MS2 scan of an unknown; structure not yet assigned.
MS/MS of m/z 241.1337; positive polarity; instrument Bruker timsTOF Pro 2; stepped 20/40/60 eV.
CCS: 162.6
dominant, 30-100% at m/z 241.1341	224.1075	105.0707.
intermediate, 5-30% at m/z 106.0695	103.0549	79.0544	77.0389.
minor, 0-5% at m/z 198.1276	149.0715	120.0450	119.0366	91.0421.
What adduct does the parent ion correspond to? [M+H]+. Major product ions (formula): 224.1075 C15H14NO+, 120.0450 C7H6NO+, 105.0707 C8H9+, 103.0549 C8H7+, 79.0544 C6H7+, 77.0389 C6H5+. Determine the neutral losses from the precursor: H3N (ammonia) to 224.1075. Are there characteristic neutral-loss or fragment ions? 77.0389 = phenyl. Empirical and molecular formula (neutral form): C15H16N2O. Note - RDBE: 9. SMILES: Cc1ccccc1CNc1ccc(C(N)=O)cc1.
